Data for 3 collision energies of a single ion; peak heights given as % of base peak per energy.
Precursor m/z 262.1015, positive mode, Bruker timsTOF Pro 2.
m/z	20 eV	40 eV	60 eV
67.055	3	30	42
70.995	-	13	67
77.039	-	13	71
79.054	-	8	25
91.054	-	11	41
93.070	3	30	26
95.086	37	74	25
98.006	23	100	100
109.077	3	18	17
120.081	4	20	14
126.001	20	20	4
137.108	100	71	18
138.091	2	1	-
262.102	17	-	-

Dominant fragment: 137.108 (C8H13N2+) at low energy, 98.006 (C4H4NS+) at high energy.
Q: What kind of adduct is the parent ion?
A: [M+H]+
Q: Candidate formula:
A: C13H15N3OS
Q: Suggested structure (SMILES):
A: c1nc(Cc2nc(C3CCCC4CC43)no2)cs1
Q: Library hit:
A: 3-{bicyclo[4.1.0]heptan-2-yl}-5-[(1,3-thiazol-4-yl)methyl]-1,2,4-oxadiazole
